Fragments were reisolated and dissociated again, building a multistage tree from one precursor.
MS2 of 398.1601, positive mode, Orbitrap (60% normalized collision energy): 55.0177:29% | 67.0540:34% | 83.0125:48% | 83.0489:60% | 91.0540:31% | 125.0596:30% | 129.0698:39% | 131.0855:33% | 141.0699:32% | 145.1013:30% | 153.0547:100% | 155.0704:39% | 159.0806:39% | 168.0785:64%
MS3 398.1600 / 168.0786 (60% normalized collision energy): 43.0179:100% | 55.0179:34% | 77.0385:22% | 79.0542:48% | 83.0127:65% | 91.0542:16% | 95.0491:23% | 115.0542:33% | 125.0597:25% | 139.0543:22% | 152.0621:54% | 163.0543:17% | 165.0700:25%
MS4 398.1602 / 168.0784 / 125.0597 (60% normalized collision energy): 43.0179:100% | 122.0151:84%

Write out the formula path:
C22H24NO6+, minus C13H12NO3 gives C9H12O3+, minus C2H3O gives C7H9O2+
{"adduct": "[M+H]+", "formula": "C22H23NO6", "smiles": "COc1oc(C2CC(=CC(C)=Cc3ccc([N+](=O)[O-])cc3)CO2)c(C)c(=O)c1C", "name": "Aureothin"}
